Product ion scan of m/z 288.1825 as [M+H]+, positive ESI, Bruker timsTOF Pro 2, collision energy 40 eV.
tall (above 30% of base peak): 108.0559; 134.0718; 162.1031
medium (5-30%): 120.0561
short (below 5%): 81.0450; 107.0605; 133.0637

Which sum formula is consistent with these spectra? C15H21N5O. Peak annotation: 162.1031 C9H12N3+, 134.0718 C7H8N3+, 120.0561 C6H6N3+, 108.0559 C5H6N3+. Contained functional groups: tertiary amine; piperidine. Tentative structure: c1(CN(C)C2CCCN(c3cccnn3)C2)cc(C)no1.
